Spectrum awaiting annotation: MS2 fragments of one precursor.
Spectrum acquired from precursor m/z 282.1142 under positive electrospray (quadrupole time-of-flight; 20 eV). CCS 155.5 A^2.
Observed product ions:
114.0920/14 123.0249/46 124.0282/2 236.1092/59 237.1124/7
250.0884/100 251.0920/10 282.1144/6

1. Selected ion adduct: [M+H]+
2. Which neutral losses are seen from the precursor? CH4O (methanol) to 250.0884, CH2O2 (formic acid (or H2O + CO)) to 236.1092
3. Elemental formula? C14H16FNO4
4. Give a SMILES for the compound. COCC1(C(=O)O)CCCN1C(=O)c1ccccc1F
